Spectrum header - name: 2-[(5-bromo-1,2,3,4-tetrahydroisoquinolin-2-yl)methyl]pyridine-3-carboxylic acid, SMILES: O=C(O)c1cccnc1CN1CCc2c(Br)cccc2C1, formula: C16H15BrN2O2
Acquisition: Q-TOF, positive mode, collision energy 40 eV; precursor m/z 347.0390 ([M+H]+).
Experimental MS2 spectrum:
#m/z	I(rel)
80.050	0.05
92.050	0.08
94.066	0.04
108.045	0.05
116.063	0.14
118.078	0.06
121.076	0.14
124.039	0.04
136.040	0.24
144.082	0.04
147.056	0.13
165.066	0.10
182.980	0.03
207.976	0.04
209.991	0.06
224.007	1.00
301.035	0.04
347.039	0.05
Ion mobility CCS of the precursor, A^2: 170.6
